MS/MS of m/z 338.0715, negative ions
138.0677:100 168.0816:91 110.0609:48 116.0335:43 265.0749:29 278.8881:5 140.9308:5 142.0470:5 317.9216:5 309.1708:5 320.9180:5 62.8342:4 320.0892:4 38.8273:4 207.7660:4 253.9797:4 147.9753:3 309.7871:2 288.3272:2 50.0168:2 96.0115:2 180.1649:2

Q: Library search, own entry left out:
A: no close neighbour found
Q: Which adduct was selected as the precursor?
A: [M-H]-
Q: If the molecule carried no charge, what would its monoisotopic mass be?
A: 339.0786
Q: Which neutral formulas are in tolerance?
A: C7H17Cl2F2N7O2 (-0.3 ppm), C15H15ClFN3O3 (+0.5 ppm), C11H14ClN9S (+1.9 ppm), C15H14FNO7 (+9.9 ppm); 88 CHNOPSFCl formulas within 10 ppm
Q: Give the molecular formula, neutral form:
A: C15H15ClFN3O3
Q: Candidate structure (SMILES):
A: O=C(Cc1ccc(F)cc1Cl)NC1COCC1Oc1cn[nH]c1
Q: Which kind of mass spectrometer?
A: Bruker timsTOF Pro 2
Q: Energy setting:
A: stepped 20/40/60 eV
Q: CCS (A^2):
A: 179.9
